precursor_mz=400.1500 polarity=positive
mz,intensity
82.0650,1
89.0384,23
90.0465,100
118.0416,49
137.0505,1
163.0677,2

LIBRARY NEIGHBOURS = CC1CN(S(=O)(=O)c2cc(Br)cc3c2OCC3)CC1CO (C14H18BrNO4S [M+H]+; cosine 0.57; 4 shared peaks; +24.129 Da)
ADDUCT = [M+H]+
NEUTRAL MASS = 399.1417
FORMULA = C21H22FN3O2S
FRAGMENTS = 89.0384 C7H5+
SMILES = CS(=O)Cc1cccc(C(=O)N2CCC(c3nc4c(F)cccc4[nH]3)CC2)c1
INSTRUMENT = Bruker timsTOF Pro 2
COLLISION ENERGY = 60 eV
CCS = 188.3
